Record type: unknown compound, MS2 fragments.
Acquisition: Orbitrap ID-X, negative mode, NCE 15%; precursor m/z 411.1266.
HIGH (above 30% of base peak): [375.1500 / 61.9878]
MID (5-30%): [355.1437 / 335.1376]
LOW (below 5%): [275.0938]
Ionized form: [M+Cl]-
Which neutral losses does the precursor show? ClH (hydrogen chloride) to 375.1500
Formula: C16H18F2N8O
Annotation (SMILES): O=C(Nc1cnn(Cc2nnc3n2CCCC3)c1)c1ccnn1CC(F)F
